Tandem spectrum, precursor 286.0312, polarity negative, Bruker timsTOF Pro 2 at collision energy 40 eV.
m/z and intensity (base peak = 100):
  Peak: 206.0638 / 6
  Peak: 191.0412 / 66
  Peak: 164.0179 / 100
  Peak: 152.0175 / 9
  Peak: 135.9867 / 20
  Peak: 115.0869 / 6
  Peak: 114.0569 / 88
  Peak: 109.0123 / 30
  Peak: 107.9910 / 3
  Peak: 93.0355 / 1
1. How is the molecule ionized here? [M-H]-
2. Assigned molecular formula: C12H14ClNO3S
3. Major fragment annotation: 206.0638 C11H12NOS-; 191.0412 C10H9NOS-; 164.0179 C8H6NOS-; 152.0175 C7H6NOS-; 135.9867 C6H2NOS-; 114.0569 C5H8NO2-; 109.0123 C6H5S-
4. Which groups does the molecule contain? carboxylic acid; amide; pyrrolidine; thiophene; aryl chloride
5. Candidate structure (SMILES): CC(C(=O)N1CCC(C(=O)O)C1)c1ccc(Cl)s1
